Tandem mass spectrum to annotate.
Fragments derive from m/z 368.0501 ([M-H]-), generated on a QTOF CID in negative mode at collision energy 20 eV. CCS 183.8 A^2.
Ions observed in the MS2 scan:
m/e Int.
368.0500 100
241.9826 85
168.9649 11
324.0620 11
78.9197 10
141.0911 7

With [M-H]- as the ion type, we get M = 368.0501 + 1.0073 = 369.0574.
Elemental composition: C16H20BrNO4, -0.5 ppm, RDBE 7.
My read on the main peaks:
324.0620 C15H19BrNO2-, loss of carbon dioxide (CO2)
241.9826 C9H9BrNO2-, loss of C7H10O2
168.9649 C7H6Br-, loss of C9H13NO4
141.0911 C8H13O2-, loss of C8H6BrNO2
78.9197 Br-, loss of C16H19NO4; bromide
Confirmed: O=C(O)CN(Cc1cccc(Br)c1)C(=O)CC1CCOCC1 (C16H20BrNO4).
